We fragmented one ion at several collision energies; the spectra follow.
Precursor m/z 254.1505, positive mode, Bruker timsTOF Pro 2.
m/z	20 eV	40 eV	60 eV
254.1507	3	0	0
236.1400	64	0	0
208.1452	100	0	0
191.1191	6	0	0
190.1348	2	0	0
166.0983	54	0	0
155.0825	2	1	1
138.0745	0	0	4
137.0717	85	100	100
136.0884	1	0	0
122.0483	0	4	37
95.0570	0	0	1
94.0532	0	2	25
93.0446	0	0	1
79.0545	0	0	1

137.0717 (C7H9N2O+) becomes the base peak at high energy, while 208.1452 (C11H18N3O+) holds that role at low energy.
- Ion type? [M+H]+
- Which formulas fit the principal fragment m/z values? 236.1400 C12H18N3O2+; 208.1452 C11H18N3O+; 166.0983 C8H12N3O+; 137.0717 C7H9N2O+; 122.0483 C6H6N2O+; 94.0532 C5H6N2+
- Which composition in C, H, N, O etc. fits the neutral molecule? C12H19N3O3
- Name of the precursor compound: 2,2-dimethyl-3-{[5-(propan-2-yl)-1H-pyrazol-3-yl]formamido}propanoic acid
- Can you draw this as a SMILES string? CC(C)c1cc(C(=O)NCC(C)(C)C(=O)O)n[nH]1
